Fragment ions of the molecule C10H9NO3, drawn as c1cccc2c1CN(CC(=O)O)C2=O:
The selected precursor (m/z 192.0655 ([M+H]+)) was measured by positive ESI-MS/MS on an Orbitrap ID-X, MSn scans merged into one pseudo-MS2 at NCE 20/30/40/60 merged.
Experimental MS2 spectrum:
- 65.039 (18)
- 89.039 (7) C7H5+
- 90.046 (11) C7H6+
- 91.054 (54) C7H7+
- 117.057 (4) C8H7N+
- 118.065 (5) C8H8N+
- 119.049 (7) C8H7O+
- 146.060 (100) C9H8NO+
